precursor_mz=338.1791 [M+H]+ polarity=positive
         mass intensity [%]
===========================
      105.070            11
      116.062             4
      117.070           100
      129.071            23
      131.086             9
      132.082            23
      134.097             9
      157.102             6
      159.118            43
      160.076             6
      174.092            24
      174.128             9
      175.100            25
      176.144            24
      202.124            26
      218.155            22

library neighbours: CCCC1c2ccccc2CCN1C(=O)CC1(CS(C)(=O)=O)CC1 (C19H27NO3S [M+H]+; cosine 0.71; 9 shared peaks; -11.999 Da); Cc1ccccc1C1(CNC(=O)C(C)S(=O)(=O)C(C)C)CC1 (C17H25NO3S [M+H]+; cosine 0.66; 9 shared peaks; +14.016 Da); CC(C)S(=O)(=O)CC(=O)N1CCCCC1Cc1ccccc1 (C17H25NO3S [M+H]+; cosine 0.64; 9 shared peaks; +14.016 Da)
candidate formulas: C16H21F2N5O (+1.2 ppm), C18H27NO3S (+2.0 ppm), C13H28ClN5OS (+4.5 ppm), C18H24FNO4 (+8.6 ppm); 31 CHNOPSFCl formulas within 10 ppm
formula: C18H27NO3S
fragments: 202.124 C13H16NO+, 176.144 C12H18N+, 175.100 C11H13NO+, 159.118 C12H15+, 117.070 C9H9+
rdbe: 6
smiles: CCCC1c2ccccc2CCN1C(=O)CS(=O)(=O)C(C)(C)C
instrument: Bruker timsTOF Pro 2
collision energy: 40 eV
ccs: 182.2
